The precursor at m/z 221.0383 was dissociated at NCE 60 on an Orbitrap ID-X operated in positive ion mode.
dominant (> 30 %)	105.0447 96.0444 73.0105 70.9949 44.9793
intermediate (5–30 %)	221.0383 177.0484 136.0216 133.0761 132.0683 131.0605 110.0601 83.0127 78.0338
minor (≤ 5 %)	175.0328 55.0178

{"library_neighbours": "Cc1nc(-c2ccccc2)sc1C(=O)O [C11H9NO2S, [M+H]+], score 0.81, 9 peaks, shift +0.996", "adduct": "[M+H]+", "neutral_mass": "220.0306", "formula": "C10H8N2O2S", "groups": "carboxylic acid; pyridine; thiazole", "smiles": "Cc1nc(-c2ccccn2)sc1C(=O)O"}
